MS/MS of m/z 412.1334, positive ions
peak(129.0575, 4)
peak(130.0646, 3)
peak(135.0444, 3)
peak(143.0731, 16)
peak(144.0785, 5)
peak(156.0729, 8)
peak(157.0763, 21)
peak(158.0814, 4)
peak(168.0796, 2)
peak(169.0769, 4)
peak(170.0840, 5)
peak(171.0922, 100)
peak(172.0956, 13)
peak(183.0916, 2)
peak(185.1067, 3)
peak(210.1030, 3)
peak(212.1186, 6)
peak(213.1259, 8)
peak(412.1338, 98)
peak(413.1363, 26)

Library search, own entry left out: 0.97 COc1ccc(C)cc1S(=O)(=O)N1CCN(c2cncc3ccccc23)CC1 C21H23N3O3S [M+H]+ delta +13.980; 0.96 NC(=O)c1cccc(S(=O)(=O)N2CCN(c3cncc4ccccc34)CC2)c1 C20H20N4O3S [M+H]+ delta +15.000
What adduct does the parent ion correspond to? [M+H]+
Possible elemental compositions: C21H21N3O4S (+2.1 ppm), C24H18ClN5 (+2.6 ppm), C15H23ClF5NO4 (+6.2 ppm), C16H24ClF6NS (+9.5 ppm); 177 CHNOPSFCl formulas within 10 ppm
Formula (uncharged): C21H21N3O4S
SMILES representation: COC(=O)c1cccc(S(=O)(=O)N2CCN(c3cncc4ccccc34)CC2)c1
Which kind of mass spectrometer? Bruker timsTOF Pro 2
Which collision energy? stepped 20/40/60 eV
Collision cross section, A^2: 191.2
